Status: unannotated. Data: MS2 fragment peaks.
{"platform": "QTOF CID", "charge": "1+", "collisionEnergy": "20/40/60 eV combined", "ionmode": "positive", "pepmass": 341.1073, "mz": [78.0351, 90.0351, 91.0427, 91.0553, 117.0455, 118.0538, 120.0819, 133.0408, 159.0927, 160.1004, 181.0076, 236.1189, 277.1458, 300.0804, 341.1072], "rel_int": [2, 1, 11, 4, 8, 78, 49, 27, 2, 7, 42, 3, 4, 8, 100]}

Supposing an [M+H]+ ion, M works out to 341.1073 - 1.0073 = 340.1000 Da.
Candidates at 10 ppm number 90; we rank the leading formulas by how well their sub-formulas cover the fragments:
C14H17FN4O3S -1.5 ppm, 100%
C17H16N4O2S +1.8 ppm, 100%
C15H21N2O3PS -3.0 ppm, 100%
Equal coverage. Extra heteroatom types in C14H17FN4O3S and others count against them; C17H16N4O2S stands (+1.8 ppm, RDBE 12).
Assigned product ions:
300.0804 C15H14N3O2S+, loss of C2H3N
181.0076 C7H5N2O2S+, loss of C10H12N2
160.1004 C10H12N2+, loss of C7H5N2O2S
120.0819 C8H10N+, loss of C9H7N3O2S
118.0538 C7H6N2+, loss of C10H11N2O2S
117.0455 C7H5N2+, loss of C10H12N2O2S
91.0553 C7H7+, loss of C10H10N4O2S
These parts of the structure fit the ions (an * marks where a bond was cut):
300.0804 *CN(c1cccc(C)c1)S(=O)(=O)c1c[nH]c2ncccc12
181.0076 *S(=O)(=O)c1c[nH]c2ncccc12
160.1004 *N(CCC#N)c1cccc(C)c1
120.0819 *CN(*)c1cccc(C)c1
What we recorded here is N-(2-cyanoethyl)-N-(3-methylphenyl)-1H-pyrrolo[2,3-b]pyridine-3-sulfonamide, with formula C17H16N4O2S and SMILES Cc1cccc(N(CCC#N)S(=O)(=O)c2c[nH]c3ncccc23)c1.
